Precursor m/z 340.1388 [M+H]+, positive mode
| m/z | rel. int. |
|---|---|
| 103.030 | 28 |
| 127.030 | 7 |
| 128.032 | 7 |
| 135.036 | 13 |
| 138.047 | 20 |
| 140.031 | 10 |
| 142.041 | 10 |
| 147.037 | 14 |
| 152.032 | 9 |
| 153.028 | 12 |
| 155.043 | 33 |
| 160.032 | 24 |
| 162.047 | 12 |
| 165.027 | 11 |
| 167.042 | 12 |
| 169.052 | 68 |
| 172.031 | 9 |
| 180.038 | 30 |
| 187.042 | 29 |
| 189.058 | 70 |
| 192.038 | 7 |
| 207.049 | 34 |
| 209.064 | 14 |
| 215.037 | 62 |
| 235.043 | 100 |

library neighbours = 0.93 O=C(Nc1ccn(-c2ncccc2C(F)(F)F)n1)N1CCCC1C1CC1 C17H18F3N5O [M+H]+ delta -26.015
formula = C15H16F3N5O
groups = urea, pyridine, pyrazole, trifluoromethyl
smiles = CC1(NC(=O)Nc2ccn(-c3ncccc3C(F)(F)F)n2)CCC1
instrument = Bruker timsTOF Pro 2
collision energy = 60 eV
ccs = 175.2
